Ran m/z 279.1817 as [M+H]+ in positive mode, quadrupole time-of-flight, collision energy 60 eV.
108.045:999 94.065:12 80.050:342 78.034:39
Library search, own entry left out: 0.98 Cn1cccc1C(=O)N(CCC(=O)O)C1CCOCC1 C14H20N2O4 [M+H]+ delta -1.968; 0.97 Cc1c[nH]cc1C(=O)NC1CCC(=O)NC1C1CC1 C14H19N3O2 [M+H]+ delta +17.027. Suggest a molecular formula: C14H22N4O2. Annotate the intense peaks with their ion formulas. 108.045 C6H6NO+, 80.050 C5H6N+, 78.034 C5H4N+. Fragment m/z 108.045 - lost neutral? C8H17N3O. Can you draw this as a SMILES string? Cn1cccc1C(=O)N1CCN(CC(=O)N(C)C)CC1. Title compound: N,N-dimethyl-2-[4-(1-methyl-1H-pyrrole-2-carbonyl)piperazin-1-yl]acetamide.
